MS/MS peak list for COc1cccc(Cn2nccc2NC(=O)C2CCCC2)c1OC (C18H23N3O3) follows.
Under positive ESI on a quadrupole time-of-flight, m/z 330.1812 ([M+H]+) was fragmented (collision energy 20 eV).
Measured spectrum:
|m/z|intensità [%]|assegnazione|
|---|---|---|
|330.1825|12.0|C18H24N3O3+|
|234.1250|11.2|C12H16N3O2+|
|151.0761|100.0|C9H11O2+|
|136.0525|29.0|C6H6N3O+|
